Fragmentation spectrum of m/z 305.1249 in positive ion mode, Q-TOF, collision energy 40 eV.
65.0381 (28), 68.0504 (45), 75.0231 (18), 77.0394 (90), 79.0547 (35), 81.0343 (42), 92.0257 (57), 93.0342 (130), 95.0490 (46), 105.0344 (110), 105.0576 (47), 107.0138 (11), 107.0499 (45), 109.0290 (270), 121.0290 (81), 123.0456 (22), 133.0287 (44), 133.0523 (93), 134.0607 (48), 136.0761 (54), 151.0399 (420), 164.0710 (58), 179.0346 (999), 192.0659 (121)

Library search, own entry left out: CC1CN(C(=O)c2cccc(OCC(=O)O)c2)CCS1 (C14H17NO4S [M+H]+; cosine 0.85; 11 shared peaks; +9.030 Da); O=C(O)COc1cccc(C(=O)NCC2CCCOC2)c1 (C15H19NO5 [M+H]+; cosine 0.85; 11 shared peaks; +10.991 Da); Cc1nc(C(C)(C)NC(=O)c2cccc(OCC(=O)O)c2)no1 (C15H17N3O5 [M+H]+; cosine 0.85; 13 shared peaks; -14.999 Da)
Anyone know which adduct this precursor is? [M+H]+
Exact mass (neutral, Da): 304.1172
Based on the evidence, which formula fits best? C14H16N4O4
What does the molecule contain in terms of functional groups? carboxylic acid; amide; benzene ring
Structure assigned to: 2-(3-{methyl[(1-methyl-1H-1,2,3-triazol-4-yl)methyl]carbamoyl}phenoxy)acetic acid
SMILES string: CN(Cc1cn(C)nn1)C(=O)c1cccc(OCC(=O)O)c1
